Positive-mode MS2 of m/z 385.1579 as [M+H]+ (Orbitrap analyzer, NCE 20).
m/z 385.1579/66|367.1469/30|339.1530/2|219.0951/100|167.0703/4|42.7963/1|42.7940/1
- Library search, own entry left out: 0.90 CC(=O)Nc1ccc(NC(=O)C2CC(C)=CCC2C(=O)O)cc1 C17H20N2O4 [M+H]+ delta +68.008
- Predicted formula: C21H24N2O3S
- SMILES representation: CC(C)c1ccc(-c2csc(NC(=O)C3C4CCC(C4)C3C(=O)O)n2)cc1
